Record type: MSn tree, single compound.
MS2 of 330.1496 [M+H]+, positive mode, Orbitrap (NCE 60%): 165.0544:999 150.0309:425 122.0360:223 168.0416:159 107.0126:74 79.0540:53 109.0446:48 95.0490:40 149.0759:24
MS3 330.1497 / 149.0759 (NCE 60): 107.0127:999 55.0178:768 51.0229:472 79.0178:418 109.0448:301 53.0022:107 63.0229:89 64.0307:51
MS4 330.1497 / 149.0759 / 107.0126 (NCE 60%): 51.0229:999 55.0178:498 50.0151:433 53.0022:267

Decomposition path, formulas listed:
C19H21FNO3+, minus C9H11NO3 gives C10H10F+
FORMULA: C19H20FNO3
SMILES: COc1cccc(OC)c1C(=O)N1CCC(c2cccc(F)c2)C1
